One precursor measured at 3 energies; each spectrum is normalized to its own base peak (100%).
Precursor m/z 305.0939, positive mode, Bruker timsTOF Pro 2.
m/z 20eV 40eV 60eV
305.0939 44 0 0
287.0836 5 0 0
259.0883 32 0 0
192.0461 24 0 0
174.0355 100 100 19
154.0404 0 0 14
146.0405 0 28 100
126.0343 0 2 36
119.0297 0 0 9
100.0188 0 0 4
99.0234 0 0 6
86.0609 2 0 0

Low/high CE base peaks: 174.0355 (C10H5FNO+) / 146.0405 (C9H5FN+).
What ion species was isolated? [M+H]+. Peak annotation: 259.0883 C14H12FN2O2+; 174.0355 C10H5FNO+; 146.0405 C9H5FN+; 126.0343 C9H4N+. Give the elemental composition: C15H13FN2O4. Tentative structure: O=C(O)C1COCCN1C(=O)c1cc(F)cc2cccnc12.
